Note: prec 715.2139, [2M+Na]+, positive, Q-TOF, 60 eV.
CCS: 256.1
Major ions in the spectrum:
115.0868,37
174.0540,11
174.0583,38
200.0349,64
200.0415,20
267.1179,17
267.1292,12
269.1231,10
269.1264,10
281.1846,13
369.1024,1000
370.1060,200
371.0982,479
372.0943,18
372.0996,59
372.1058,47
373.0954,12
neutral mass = 346.1118
formula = C15H23ClN2O3S
fragments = 200.0349 C6H11NNaO3S+, 115.0868 C5H11N2O+
rdbe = 5
smiles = CCC(NC(=O)NC(C)CCS(C)(=O)=O)c1ccc(Cl)cc1
